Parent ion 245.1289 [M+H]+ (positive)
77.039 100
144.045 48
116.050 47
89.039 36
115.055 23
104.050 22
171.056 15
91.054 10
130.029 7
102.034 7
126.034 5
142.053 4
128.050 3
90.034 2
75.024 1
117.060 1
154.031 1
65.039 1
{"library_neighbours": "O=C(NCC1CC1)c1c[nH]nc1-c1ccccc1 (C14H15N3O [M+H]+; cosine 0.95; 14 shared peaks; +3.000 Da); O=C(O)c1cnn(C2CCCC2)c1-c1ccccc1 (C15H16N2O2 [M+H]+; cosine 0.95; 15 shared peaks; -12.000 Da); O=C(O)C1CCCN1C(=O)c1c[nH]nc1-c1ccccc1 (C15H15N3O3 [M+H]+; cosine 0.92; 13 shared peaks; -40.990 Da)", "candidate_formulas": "C6H18ClFN6O (+0.6 ppm), C14H16N2O2 (+1.8 ppm), C9H16F4N2O (+7.2 ppm), C7H13FN8O (+8.1 ppm); 12 CHNOPSFCl formulas within 10 ppm", "formula": "C14H16N2O2", "groups": "carboxylic acid, benzene ring, pyrazole", "smiles": "CC(C)Cn1ncc(C(=O)O)c1-c1ccccc1", "instrument": "Bruker timsTOF Pro 2", "collision_energy": "60 eV", "ccs": "155.0"}
